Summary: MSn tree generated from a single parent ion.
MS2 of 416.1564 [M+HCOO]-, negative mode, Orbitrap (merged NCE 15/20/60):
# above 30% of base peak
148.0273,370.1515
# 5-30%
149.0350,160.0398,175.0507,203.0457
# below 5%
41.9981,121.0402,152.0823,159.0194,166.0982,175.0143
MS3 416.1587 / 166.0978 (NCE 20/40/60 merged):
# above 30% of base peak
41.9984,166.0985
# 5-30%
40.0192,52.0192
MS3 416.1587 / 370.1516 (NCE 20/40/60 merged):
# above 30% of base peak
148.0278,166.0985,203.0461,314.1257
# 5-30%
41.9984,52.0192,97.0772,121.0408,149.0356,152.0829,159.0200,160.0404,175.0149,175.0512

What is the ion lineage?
C19H22N5O6-, minus C11H10N2O5 gives C8H12N3O-
C19H22N5O6-, minus CH2O2 gives C18H20N5O4-
Formula	C18H21N5O4
Smiles	Cc1noc(C2CCN(C(=O)Nc3ccc4c(c3)NC(=O)C(C)O4)CC2)n1
